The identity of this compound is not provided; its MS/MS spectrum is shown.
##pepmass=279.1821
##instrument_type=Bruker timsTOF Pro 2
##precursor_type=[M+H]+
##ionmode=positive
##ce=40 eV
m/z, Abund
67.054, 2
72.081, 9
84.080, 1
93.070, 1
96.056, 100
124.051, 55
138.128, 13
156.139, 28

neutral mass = 278.1743
precursor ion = C14H23N4O2+
fragments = 156.139 C9H18NO+, 124.051 C5H6N3O+, 96.056 C4H6N3+
formula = C14H22N4O2
rdbe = 6
groups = amide, morpholine
smiles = CC1(C)CN(C(=O)CCc2nnc[nH]2)C2CCCC2O1
